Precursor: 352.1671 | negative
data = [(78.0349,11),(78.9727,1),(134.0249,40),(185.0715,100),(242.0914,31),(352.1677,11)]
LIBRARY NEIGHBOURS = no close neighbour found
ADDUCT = [M-H]-
FORMULA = C20H23N3O3
PRECURSOR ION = C20H22N3O3-
FRAGMENTS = 242.0914 C13H12N3O2-, 185.0715 C11H9N2O-, 134.0249 C7H4NO2-
SMILES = O=C(CN1CCCCCCC1=O)Nc1ccc(Oc2ccncc2)cc1
NAME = 2-(2-oxoazocan-1-yl)-N-[4-(pyridin-4-yloxy)phenyl]acetamide
INSTRUMENT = Bruker timsTOF Pro 2
COLLISION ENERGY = 40 eV
CCS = 196.7
